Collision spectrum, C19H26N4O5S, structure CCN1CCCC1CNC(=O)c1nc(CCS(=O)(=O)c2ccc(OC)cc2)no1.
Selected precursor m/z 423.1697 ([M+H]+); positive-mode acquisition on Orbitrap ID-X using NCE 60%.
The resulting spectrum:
```
* 58.065   3 = C3H8N+
* 82.065   3 = C5H8N+
* 84.080   21 = C5H10N+
* 98.096   5 = C6H12N+
* 110.096   4 = C7H12N+
* 112.112   51 = C7H14N+
* 127.086   55 = C6H11N2O+
* 155.118   100 = C8H15N2O+
```
